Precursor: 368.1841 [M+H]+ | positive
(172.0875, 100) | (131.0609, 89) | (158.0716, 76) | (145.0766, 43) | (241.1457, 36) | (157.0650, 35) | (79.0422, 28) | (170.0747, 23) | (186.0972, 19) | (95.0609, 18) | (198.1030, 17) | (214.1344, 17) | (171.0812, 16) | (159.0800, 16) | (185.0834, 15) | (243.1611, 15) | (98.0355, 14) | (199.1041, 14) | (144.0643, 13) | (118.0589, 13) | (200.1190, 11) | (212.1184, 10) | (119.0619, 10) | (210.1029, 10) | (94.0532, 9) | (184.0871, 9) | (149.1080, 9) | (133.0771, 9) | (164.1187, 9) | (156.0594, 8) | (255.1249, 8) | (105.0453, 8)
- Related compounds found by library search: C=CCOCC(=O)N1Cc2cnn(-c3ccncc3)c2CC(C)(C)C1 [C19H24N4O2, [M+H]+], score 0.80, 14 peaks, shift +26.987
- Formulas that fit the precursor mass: C10H25F4N7OS (-2.5 ppm), C18H21N7O2 (+3.1 ppm), C11H26FN9S2 (+8.6 ppm), C11H26N7O5P (+9.6 ppm); 54 CHNOPSFCl formulas within 10 ppm
- What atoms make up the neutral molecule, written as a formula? C18H21N7O2
- Label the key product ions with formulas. 241.1457 C14H17N4+, 172.0875 C10H10N3+, 158.0716 C9H8N3+, 145.0766 C9H9N2+, 79.0422 C5H5N+
- Deduced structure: CC1(C)Cc2c(cnn2-c2ccncc2)CN(C(=O)Cn2cn[nH]c2=O)C1
- MS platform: Bruker timsTOF Pro 2
- Energy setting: 60 eV
- Collision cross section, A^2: 188.2
